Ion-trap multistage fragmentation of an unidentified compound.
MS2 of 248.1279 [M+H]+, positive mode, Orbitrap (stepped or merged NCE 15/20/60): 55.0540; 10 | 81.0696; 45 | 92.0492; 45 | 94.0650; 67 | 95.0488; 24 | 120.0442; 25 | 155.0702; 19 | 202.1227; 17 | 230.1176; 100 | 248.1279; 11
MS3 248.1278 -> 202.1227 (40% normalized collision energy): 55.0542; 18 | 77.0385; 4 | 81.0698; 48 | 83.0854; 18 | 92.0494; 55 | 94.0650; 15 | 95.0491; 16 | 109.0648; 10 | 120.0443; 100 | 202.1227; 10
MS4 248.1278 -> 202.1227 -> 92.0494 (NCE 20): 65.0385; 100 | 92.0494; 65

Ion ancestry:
C14H18NO3+ -(CH2O2)-> C13H16NO+ -(C7H10O)-> C6H6N+
- What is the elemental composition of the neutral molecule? C14H17NO3
- Predicted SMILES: O=C(O)C1CCCCC1C(=O)Nc1ccccc1
- Name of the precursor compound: 2-(phenylcarbamoyl)cyclohexane-1-carboxylic Acid
